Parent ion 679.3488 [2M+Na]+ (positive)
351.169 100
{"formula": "C19H24N2O3", "precursor_ion": "C38H48N4NaO6+", "fragments": "351.169 C19H24N2NaO3+", "instrument": "Bruker timsTOF Pro 2", "collision_energy": "20 eV", "ccs": "254.6"}
